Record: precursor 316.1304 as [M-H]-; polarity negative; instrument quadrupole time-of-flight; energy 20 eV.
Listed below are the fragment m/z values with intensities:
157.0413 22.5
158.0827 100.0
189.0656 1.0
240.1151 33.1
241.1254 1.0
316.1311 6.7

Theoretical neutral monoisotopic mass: 317.1376. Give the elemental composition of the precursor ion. C16H18N3O4-. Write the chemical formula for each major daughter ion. 240.1151 C14H14N3O-; 158.0827 C7H12NO3-; 157.0413 C9H5N2O-. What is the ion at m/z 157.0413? C9H5N2O-. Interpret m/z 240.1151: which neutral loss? C2H4O3. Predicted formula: C16H19N3O4. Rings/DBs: 9. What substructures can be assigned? carboxylic acid; amide; methoxy; pyridine; pyrrolidine. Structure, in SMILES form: C(=O)(O)C1(COC)CCCN1C(=O)Cc1c[nH]c2ncccc12. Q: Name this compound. 2-(methoxymethyl)-1-(2-{1H-pyrrolo[2,3-b]pyridin-3-yl}acetyl)pyrrolidine-2-carboxylic acid.
